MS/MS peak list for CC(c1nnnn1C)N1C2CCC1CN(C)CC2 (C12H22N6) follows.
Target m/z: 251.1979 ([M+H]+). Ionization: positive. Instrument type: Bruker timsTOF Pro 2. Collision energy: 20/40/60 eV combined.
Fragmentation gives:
masses: [68.0495,72.0810,80.0496,82.0652,96.0808,108.0809,110.0968,139.1233,167.1547,251.1981]
heights: [38,488,30,41,123,49,99,75,999,315]
ann: ["C4H6N+","C4H10N+","C5H6N+","C5H8N+","C6H10N+","C7H10N+","C7H12N+","C8H15N2+","C10H19N2+","C12H23N6+"]
Ion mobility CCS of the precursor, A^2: 154.7
